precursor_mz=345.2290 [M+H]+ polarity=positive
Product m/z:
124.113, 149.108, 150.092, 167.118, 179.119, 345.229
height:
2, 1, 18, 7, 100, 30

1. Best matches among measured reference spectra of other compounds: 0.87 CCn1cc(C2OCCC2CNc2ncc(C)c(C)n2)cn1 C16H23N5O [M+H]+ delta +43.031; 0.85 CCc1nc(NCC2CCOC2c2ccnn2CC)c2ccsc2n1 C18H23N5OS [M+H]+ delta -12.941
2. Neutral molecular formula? C19H28N4O2
3. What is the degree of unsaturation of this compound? 8
4. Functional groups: amide, methoxy, pyrazole
5. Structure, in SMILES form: COCCn1ncc2c1C(NC(=O)c1ccn(C(C)C)c1C)CCC2
6. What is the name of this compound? N-[1-(2-methoxyethyl)-4,5,6,7-tetrahydro-1H-indazol-7-yl]-2-methyl-1-(propan-2-yl)-1H-pyrrole-3-carboxamide
7. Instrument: Bruker timsTOF Pro 2
8. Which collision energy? 20 eV
9. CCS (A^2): 189.9
